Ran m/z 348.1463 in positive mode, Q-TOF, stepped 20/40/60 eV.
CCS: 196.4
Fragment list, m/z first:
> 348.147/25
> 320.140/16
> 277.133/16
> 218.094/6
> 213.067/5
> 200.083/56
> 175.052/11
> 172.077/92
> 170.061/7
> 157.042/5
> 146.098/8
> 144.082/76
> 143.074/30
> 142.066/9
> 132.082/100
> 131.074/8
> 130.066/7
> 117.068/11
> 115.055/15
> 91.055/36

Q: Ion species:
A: [M+H]+
Q: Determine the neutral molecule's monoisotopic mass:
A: 347.1382
Q: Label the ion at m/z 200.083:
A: C11H10N3O+
Q: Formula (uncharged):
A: C19H17N5O2
Q: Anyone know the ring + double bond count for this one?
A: 14
Q: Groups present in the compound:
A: amide, lactam, benzene ring
Q: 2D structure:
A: Cc1ccc(-n2nnc(C(=O)Nc3ccc4c(c3)C(=O)NC4)c2C)cc1
